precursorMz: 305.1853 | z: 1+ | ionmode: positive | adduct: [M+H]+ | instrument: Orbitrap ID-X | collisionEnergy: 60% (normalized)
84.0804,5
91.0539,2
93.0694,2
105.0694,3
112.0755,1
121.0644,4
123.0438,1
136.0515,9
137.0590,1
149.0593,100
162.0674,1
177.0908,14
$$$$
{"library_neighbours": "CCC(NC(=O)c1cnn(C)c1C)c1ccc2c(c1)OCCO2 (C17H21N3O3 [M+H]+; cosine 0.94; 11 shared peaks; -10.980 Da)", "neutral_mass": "304.1787", "candidate_formulas": "C12H24F4N2O2 (+2.1 ppm), C17H24N2O3 (-2.2 ppm), C10H21FN8O2 (+2.9 ppm), C17H27ClF2 (+3.6 ppm), C10H24N8OS (-4.5 ppm); 8 CHNOPSFCl formulas within 5 ppm", "formula": "C17H24N2O3", "fragments": "177.0908 C11H13O2+; 149.0593 C9H9O2+; 136.0515 C8H8O2+; 121.0644 C8H9O+; 84.0804 C5H10N+", "diagnostic_ions": "84.0804 = tetrahydropyridinium (piperidine type)", "smiles": "CCC(NC(=O)C1CCCNC1)c1ccc2c(c1)OCCO2"}
